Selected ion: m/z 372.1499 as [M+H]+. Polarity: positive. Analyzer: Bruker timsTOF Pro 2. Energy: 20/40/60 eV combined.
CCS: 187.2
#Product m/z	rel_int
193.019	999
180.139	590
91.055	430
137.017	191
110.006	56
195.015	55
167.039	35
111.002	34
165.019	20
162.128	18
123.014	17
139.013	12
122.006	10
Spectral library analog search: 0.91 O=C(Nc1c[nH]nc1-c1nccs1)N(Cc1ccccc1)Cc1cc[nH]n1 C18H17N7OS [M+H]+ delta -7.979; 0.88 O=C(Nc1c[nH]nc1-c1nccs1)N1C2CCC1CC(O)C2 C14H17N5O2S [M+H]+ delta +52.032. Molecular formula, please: C18H21N5O2S. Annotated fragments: 193.019 C7H5N4OS+, 180.139 C11H18NO+, 167.039 C6H7N4S+, 91.055 C7H7+. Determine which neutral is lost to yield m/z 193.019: C11H17NO. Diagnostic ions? 91.055 = benzyl/tropylium. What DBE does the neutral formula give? 11. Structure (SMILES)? CCC(O)CN(Cc1ccccc1)C(=O)Nc1c[nH]nc1-c1nccs1.
